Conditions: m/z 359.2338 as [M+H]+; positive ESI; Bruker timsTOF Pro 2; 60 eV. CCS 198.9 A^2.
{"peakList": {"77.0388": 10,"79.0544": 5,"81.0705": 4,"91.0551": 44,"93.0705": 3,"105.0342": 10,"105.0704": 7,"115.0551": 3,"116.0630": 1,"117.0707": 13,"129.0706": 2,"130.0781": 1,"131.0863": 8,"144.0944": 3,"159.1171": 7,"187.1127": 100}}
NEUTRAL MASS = 358.2256
PRECURSOR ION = C21H31N2O3+
FRAGMENTS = 187.1127 C13H15O+; 117.0707 C9H9+; 91.0551 C7H7+
FORMULA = C21H30N2O3
SMILES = NC(=O)CC(NC(=O)c1ccc(C2CCCCC2)cc1)C1CCOCC1
NAME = 3-[(4-cyclohexylphenyl)formamido]-3-(oxan-4-yl)propanamide
